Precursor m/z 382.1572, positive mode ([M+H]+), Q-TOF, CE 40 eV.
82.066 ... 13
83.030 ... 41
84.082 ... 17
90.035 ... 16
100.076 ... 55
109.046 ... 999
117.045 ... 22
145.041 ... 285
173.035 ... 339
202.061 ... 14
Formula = C21H20FN3O3
Fragments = 109.046 C7H6F+; 100.076 C5H10NO+
Rdbe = 13
Smiles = O=C(c1n[nH]c2ccccc2c1=O)N1CCC(OCc2ccc(F)cc2)CC1
Name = 3-{4-[(4-fluorophenyl)methoxy]piperidine-1-carbonyl}-1,4-dihydrocinnolin-4-one
